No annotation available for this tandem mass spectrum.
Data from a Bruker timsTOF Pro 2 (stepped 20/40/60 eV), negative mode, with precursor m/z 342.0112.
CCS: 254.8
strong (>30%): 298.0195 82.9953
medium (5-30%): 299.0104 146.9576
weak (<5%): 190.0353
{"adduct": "[M-H]-", "formula": "C13H13NO6S2", "smiles": "O=C(O)c1cc(S(=O)(=O)N2CCOCC2c2ccco2)cs1"}
